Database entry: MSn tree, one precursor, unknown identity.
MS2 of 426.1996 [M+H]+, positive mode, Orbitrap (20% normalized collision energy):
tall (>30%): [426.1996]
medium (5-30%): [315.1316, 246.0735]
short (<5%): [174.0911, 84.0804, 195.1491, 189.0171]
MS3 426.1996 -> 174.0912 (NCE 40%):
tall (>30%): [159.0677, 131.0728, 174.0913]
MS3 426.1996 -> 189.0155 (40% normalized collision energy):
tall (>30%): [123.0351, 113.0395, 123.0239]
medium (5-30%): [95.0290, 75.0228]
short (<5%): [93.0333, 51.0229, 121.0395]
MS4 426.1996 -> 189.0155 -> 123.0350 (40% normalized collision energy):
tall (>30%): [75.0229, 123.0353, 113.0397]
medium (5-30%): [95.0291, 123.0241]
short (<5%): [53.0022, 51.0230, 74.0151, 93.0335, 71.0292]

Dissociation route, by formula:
C21H27F3N3O3+ -(C10H15F3N2O2)-> C11H12NO+
C21H27F3N3O3+ -(C13H23N3O)-> C8H4F3O2+
Formula: C21H26F3N3O3
Name: 1-(CYCLOPROPYLMETHYL)-3-{4-[2-(TRIFLUOROMETHOXY)BENZOYL]-1,4-DIAZEPAN-1-YL}PYRROLIDIN-2-ONE
Smiles: O=C(c1ccccc1OC(F)(F)F)N1CCCN(C2CCN(CC3CC3)C2=O)CC1
